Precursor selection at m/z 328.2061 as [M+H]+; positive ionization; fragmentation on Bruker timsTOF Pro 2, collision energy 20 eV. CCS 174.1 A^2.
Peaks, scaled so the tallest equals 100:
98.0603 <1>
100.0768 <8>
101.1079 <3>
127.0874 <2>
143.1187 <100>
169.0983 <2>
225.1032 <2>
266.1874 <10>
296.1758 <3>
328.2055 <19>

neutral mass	327.1980
precursor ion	C16H30N3O2S+
formula	C16H29N3O2S
smiles	CCSC1CCCC(NC(=O)N2CCCN(C(C)=O)CC2)C1
